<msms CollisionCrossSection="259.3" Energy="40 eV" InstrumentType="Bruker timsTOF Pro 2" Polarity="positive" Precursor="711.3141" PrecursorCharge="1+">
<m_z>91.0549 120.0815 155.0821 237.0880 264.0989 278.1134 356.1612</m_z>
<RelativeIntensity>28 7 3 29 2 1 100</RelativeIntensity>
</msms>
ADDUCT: [2M+H]+
FORMULA: C19H21N3O4
FRAGMENTS: 356.1612 C19H22N3O4+, 120.0815 C8H10N+, 91.0549 C7H7+
SMILES: O=C1CC(C(=O)N2CC(c3cc(CO)on3)C2)CN1Cc1ccccc1
